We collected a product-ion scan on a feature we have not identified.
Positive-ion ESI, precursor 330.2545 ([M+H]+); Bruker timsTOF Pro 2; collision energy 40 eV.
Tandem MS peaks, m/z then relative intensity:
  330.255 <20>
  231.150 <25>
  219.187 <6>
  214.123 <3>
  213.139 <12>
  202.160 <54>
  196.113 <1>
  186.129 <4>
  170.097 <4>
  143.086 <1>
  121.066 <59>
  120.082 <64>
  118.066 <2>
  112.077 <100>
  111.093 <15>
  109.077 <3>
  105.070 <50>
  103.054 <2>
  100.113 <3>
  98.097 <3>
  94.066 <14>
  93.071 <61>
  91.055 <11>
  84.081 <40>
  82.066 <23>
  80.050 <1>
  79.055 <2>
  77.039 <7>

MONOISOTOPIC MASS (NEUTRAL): 329.2467
Ion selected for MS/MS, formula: C20H32N3O+
Base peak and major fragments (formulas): 202.160 C14H20N+; 120.082 C8H10N+; 112.077 C6H10NO+; 105.070 C8H9+; 93.071 C7H9+
m/z 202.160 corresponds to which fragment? C14H20N+
Which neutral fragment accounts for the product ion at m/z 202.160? C6H12N2O
Diagnostic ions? 91.055 = benzyl/tropylium; 84.081 = tetrahydropyridinium (piperidine type)
Top-ranked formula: C20H31N3O
Equivalents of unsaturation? 7
Which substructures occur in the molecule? amide; secondary amine; tertiary amine; benzene ring; piperidine
Candidate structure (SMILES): C1CCC(C)CN1Cc1ccccc1CNC(=O)C1CCNCC1
